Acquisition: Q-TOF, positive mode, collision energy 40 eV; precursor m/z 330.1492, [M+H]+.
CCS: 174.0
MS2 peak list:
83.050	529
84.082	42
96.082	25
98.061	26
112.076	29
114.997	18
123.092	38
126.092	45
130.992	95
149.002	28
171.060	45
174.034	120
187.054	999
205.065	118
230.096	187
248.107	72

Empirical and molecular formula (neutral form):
C14H23N3O4S
Canonical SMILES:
CC(C)Cn1cnc(S(=O)(=O)N2CCOCC23CCOC3)c1
